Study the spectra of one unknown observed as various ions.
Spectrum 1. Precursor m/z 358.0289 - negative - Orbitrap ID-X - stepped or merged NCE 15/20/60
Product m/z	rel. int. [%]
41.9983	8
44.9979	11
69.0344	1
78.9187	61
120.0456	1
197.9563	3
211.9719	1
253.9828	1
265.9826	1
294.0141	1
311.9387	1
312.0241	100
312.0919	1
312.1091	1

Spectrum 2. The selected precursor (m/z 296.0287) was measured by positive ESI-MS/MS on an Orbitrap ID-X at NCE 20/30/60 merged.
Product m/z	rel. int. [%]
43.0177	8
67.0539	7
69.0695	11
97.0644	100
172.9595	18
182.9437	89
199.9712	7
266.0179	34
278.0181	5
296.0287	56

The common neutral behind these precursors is 313.0307 from 358.0289 as [M+HCOO]-, 313.0320 from 296.0287 as [M+H-H2O]+.
{"formula": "C13H16BrNO3", "fragments": "from the [M+H-H2O]+ precursor, 266.0179 C12H13BrNO+, 182.9437 C7H4BrO+, 97.0644 C6H9O+, 69.0695 C5H9+, 43.0177 C2H3O+", "smiles": "C1CC(O)(CNC(=O)c2cccc(Br)c2)CCO1"}
